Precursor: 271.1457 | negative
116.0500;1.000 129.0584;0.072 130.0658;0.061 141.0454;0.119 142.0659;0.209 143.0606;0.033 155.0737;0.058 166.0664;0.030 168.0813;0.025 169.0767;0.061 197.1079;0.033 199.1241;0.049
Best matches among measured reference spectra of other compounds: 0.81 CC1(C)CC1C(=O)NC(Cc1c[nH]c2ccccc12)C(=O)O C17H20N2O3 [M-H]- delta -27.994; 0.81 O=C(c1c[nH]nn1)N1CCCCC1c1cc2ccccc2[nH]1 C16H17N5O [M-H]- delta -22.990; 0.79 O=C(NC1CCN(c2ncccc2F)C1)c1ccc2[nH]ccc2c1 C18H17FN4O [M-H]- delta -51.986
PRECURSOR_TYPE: [M-H]-
Q: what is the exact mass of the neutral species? 272.1525
Composition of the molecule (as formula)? C16H20N2O2
Main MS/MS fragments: 142.0659 C10H8N-; 141.0454 C9H5N2-; 116.0500 C8H6N-
Resolved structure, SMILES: O=C(O)CCN1CCCCC1c1cc2ccccc2[nH]1
Which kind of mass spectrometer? Bruker timsTOF Pro 2
Collision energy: 60 eV
Collision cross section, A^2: 168.4
